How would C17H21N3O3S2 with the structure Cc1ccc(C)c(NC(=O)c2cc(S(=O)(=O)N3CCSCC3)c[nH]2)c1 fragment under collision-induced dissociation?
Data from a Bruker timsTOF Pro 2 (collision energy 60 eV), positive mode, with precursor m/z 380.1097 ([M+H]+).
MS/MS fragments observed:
102.0377=4 (C4H8NS+)
104.0546=6 (C4H10NS+)
105.0700=3 (C8H9+)
106.0658=34 (C7H8N+)
107.0732=23 (C7H9N+)
120.0811=15 (C8H10N+)
121.0892=100 (C8H11N+)
169.0773=3 (C11H9N2+)
198.0793=3 (C12H10N2O+)
Ion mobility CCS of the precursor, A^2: 199.3
